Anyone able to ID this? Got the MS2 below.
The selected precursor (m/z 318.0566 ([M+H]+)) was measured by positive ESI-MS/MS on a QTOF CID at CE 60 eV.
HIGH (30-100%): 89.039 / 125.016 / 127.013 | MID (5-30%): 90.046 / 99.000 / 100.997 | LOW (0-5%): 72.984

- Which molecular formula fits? C13H16ClNO4S
- SMILES: O=C(CN1CCS(=O)(=O)CC1)OCc1ccccc1Cl
